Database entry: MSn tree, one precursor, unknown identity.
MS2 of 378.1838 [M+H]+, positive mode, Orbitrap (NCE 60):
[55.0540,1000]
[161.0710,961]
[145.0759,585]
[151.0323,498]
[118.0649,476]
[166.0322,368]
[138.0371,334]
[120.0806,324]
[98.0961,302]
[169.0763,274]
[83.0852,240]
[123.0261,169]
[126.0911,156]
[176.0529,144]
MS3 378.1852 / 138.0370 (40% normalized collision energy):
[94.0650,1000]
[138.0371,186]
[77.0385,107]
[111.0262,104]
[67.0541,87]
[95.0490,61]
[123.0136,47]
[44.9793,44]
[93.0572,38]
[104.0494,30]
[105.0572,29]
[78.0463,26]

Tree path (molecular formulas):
C19H28N3O3S+, minus C12H20N2O3 gives C7H8NS+
Question: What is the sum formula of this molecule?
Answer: C19H27N3O3S
Question: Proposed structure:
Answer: CCCCN1N=C(C(=O)N2CCCCCC2)S(=O)(=O)c2ccc(C)cc21
Question: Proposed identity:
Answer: 1-AZEPANYL(1-BUTYL-7-METHYL-4,4-DIOXIDO-1H-4,1,2-BENZOTHIADIAZIN-3-YL)METHANONE
